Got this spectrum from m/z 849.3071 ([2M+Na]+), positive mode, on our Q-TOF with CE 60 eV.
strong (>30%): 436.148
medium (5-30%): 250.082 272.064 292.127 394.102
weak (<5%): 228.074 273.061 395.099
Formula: C21H23N3O6
Smiles: CC1=C(C(=O)OC(C)C)C(c2ccc3c(c2)OCO3)c2c(n(C)c(=O)n(C)c2=O)N1
